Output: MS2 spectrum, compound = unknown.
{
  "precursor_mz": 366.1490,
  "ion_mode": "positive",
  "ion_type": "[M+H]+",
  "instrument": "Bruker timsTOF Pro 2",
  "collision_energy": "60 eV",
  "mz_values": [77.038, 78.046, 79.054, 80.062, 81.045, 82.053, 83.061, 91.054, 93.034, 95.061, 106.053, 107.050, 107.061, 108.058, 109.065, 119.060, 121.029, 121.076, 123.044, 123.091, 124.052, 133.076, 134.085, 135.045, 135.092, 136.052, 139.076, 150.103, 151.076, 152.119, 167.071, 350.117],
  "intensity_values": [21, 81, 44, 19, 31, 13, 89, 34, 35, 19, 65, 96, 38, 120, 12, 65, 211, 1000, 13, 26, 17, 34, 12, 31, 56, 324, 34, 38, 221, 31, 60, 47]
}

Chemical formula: C17H23N3O4S
Which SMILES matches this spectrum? COc1cc(C)c(S(=O)(=O)NCC2CCn3ccnc3C2)cc1OC
